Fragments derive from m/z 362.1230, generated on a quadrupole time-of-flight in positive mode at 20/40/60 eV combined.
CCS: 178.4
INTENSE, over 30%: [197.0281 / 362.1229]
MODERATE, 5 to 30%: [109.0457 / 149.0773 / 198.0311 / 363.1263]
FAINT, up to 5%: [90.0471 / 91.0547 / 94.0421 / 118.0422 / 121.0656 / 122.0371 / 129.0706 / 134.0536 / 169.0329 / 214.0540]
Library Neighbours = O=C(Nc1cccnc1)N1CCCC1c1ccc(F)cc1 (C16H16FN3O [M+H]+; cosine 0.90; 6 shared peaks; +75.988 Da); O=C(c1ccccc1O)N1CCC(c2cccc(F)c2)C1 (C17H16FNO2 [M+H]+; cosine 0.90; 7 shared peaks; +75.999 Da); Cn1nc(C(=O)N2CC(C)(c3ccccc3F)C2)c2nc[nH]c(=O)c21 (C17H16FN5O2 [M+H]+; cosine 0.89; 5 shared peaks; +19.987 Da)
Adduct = [M+H]+
Formula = C19H20FNO3S
Groups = amide; sulfone; benzene ring; pyrrolidine; aryl fluoride
Smiles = Cc1ccc(C(=O)N2CCCC2c2cccc(F)c2)cc1S(C)(=O)=O
